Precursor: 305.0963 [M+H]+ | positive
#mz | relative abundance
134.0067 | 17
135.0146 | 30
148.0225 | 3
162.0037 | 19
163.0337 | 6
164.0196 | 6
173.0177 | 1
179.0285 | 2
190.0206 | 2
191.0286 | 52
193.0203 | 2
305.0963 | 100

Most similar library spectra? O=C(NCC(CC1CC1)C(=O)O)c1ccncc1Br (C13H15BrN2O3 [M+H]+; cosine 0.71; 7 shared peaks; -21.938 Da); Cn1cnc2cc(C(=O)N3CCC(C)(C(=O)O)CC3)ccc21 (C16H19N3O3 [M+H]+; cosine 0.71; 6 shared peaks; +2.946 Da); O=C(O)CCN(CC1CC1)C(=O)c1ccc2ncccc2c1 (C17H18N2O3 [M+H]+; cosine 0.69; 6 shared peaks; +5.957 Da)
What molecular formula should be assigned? C15H16N2O3S
Structure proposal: C(NC(=O)c1cnc2ccsc2c1)C(CC1CC1)C(=O)O
Instrument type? Bruker timsTOF Pro 2
Collision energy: 20/40/60 eV combined
CCS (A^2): 176.3
